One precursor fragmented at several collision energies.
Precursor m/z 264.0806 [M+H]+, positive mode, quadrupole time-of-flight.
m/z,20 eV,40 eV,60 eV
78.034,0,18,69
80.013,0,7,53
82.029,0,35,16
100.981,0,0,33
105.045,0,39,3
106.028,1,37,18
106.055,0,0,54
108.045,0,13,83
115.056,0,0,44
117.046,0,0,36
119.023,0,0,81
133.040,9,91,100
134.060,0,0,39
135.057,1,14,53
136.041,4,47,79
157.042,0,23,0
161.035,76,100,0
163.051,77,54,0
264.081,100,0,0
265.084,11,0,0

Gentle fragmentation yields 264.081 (C12H14N3O2S+) as the main ion, while stronger fragmentation makes 133.040 (C7H5N2O+) the main ion.
Formula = C12H13N3O2S
Smiles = Cc1noc2ncc(C(=O)N3CCSCC3)cc12
Name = 4-{3-methyl-[1,2]oxazolo[5,4-b]pyridine-5-carbonyl}thiomorpholine
